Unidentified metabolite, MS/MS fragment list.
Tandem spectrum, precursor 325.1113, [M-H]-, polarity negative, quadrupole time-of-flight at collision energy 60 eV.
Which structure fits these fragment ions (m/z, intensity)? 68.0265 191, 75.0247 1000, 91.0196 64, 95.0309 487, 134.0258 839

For [M-H]- the neutral molecule weighs 325.1113 + 1.0073 = 326.1186.
55 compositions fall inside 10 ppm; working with C17H15FN4O2 (+2.1 ppm; RDBE 12).
Fragment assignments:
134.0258 C7H4NO2-, loss of C10H10FN3
95.0309 C6H4F-, loss of C11H10N4O2
68.0265 C2H2N3-, loss of C15H12FNO2
Substructure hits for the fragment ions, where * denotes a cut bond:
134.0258 *Oc1cccc(NC(*)=O)c1
95.0309 *c1ccccc1F
68.0265 *n1cncn1
The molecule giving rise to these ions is O=C(Nc1cccc(OCCn2cncn2)c1)c1ccccc1F (C17H15FN4O2).
